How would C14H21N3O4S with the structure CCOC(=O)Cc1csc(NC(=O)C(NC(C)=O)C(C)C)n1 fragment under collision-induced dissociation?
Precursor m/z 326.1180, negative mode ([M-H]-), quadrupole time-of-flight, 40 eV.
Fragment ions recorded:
```text
1) (250.1208) 8.0
2) (238.0668) 37.4 "C10H12N3O2S-"
3) (204.0783) 17.2
4) (195.0120) 16.4
5) (185.0390) 43.2 "C7H9N2O2S-"
6) (178.1019) 3.2
7) (178.0978) 4.4
8) (162.0311) 3.6
9) (158.0282) 29.0 "C6H8NO2S-"
10) (140.0831) 45.8
11) (138.9976) 100.0 "C5H3N2OS-"
12) (137.9891) 6.9 "C5H2N2OS-"
13) (113.9782) 2.5
14) (113.0172) 3.2 "C4H5N2S-"
15) (111.9858) 11.9 "C4H2NOS-"
16) (111.0028) 13.5 "C4H3N2S-"
17) (97.9943) 8.1 "C3H2N2S-"
18) (97.0282) 6.7
```
